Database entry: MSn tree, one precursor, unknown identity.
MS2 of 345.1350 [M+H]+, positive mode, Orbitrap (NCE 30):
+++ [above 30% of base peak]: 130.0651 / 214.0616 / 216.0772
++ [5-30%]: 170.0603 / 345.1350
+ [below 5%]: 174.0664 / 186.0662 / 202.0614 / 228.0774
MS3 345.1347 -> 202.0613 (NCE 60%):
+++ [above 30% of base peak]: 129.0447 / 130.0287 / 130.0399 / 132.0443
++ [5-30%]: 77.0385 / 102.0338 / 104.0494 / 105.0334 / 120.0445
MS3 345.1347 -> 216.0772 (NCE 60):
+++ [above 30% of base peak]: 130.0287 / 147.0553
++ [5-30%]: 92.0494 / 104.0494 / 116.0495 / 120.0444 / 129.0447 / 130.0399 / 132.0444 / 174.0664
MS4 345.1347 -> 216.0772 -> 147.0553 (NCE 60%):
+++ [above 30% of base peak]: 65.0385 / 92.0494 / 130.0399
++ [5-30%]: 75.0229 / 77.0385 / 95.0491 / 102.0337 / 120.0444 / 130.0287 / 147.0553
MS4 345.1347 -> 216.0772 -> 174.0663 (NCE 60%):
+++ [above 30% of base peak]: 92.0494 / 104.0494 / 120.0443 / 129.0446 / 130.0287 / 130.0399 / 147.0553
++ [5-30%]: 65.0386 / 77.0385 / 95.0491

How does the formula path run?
C20H17N4O2+ -(C10H9N)-> C10H8N3O2+
C20H17N4O2+ -(C9H7N)-> C11H10N3O2+ -(C3H3NO)-> C8H7N2O+
C20H17N4O2+ -(C9H7N)-> C11H10N3O2+ -(C2H2O)-> C9H8N3O+
Proposed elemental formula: C20H16N4O2. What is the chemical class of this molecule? Organoheterocyclic compounds > Diazanaphthalenes > Benzodiazines. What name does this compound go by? Glyantrypine. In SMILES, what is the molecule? O=C1NCc2nc3ccccc3c(=O)n2C1Cc1c[nH]c2ccccc12. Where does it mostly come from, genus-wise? Aspergillus.
